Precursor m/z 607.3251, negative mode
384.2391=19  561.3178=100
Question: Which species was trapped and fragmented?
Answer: [M+HCOO]-
Question: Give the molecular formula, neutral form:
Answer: C31H42N6O4
Question: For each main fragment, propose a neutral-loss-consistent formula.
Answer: 561.3178 C31H41N6O4-
Question: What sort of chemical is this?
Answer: Piperazines
Question: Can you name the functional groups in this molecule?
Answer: methoxy, tertiary amine, urea, benzene ring, piperidine, piperazine, pyrimidine
Question: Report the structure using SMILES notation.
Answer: COc1cc2c(N3CCN(C(=O)Nc4ccc(OC(C)C)cc4)CC3)ncnc2cc1OCCCN1CCCCC1
Question: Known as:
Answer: Tandutinib
Question: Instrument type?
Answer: Orbitrap ID-X
Question: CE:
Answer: NCE 15%
